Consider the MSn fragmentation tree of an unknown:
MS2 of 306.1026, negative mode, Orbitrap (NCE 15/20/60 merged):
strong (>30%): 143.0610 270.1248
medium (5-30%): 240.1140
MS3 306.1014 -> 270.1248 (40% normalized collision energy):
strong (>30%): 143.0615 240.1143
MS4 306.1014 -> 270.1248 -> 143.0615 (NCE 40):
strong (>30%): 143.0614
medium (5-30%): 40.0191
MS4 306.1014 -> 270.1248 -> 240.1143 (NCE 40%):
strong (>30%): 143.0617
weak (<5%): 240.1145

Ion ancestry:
C15H17ClN3O2- -(ClH)-> C15H16N3O2- -(C6H9NO2)-> C9H7N2-
C15H17ClN3O2- -(ClH)-> C15H16N3O2- -(CH2O)-> C14H14N3O-
{"adduct": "[M+Cl]-", "formula": "C15H17N3O2", "smiles": "CC1(CNC(=O)c2cnc(-c3ccccc3)[nH]2)COC1"}
